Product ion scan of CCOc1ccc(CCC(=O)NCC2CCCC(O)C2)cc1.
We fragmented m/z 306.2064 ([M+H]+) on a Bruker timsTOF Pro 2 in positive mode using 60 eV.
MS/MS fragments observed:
[67.054,4]
[77.039,12]
[79.055,3]
[93.070,3]
[95.086,11]
[107.050,100]
[135.081,6]
CCS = 175.0
